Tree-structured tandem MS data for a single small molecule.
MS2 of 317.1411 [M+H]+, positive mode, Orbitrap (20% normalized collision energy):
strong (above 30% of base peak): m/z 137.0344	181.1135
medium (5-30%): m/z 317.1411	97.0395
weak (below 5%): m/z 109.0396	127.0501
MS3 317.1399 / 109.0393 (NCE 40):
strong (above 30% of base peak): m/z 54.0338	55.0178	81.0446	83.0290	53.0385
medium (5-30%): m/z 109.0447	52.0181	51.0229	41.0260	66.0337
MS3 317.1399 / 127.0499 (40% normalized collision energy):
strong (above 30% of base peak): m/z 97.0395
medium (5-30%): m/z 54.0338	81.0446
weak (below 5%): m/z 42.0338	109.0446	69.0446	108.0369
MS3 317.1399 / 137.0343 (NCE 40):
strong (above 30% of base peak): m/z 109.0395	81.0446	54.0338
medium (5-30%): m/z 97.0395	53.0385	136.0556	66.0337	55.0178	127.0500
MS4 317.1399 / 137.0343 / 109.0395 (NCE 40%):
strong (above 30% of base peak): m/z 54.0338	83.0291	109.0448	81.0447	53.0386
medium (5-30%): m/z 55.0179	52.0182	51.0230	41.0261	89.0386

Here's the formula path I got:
C16H18FN4O2+, minus C11H13FN2O gives C5H5N2O+
C16H18FN4O2+, minus C10H13FN2 gives C6H5N2O2+, minus CO gives C5H5N2O+
What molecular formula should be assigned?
C16H17FN4O2
Enter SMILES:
O=C(Cn1ncccc1=O)N1CCN(c2ccc(F)cc2)CC1
